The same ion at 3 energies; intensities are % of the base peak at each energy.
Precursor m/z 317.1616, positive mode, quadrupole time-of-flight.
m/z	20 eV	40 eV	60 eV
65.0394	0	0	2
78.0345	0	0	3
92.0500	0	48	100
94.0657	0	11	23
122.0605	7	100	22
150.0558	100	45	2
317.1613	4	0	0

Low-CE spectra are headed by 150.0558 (C8H8NO2+); high-CE spectra are headed by 92.0500 (C6H6N+).
Question: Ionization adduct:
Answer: [M+H]+
Question: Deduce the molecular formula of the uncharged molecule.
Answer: C16H20N4O3
Question: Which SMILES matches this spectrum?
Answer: Cc1cccn(CC(=O)NC2CCOC2c2ccnn2C)c1=O
